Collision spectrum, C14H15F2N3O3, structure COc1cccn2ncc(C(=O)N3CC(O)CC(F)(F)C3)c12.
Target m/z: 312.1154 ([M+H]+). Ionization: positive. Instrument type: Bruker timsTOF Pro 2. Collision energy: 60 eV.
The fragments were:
dominant: 104.037 [C6H4N2+], 132.032 [C7H4N2O+], 160.027 [C8H4N2O2+], 175.051 [C9H7N2O2+]
intermediate: 77.027
minor: 76.019, 80.050, 92.050, 117.045 [C7H5N2+], 120.045
Collision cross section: 164.0
